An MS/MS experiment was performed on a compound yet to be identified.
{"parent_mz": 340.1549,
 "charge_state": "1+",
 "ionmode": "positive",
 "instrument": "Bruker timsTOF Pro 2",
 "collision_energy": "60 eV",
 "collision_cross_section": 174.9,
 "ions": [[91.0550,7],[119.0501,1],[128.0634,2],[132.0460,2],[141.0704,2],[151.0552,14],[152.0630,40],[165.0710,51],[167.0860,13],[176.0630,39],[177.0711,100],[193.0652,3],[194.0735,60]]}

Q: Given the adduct [M+H]+, what is the neutral mass? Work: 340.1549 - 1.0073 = 339.1476 Da.
Neutral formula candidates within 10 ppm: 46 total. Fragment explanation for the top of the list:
C20H21NO4 +1.7 ppm, 100%
C21H17N5 -2.3 ppm, 99%
C18H18FN5O -5.6 ppm, 100%
C20H22ClN3 -7.7 ppm, 100%
Tied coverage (C20H21NO4 / C20H22ClN3). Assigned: C20H21NO4 | +1.7 ppm | RDBE 11
Fragment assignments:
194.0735 C14H10O+, loss of C6H12NO3
177.0711 C14H9+, loss of C6H13NO4
176.0630 C14H8+, loss of C6H14NO4
167.0860 C13H11+, loss of C7H11NO4
165.0710 C13H9+, loss of C7H13NO4
Suggested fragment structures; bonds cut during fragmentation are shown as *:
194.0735 *C(=O)c1ccccc1Cc1ccccc1
167.0860 *c1ccccc1Cc1ccccc1
165.0710 *c1ccccc1Cc1ccccc1
Identified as 2-[4-(2-benzylbenzoyl)morpholin-2-yl]acetic acid (C20H21NO4); SMILES: O=C(O)CC1CN(C(=O)c2ccccc2Cc2ccccc2)CCO1
